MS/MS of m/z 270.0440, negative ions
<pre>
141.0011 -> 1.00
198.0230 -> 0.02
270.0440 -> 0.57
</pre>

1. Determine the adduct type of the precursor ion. [M-H]-
2. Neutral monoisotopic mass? 271.0514
3. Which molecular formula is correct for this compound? C11H13NO5S
4. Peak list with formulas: 141.0011 C6H5O2S-
5. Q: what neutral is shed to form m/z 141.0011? C5H7NO3
6. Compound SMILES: O=C(O)C1CC(O)CN1S(=O)(=O)c1ccccc1
7. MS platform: Orbitrap ID-X
8. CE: NCE 20
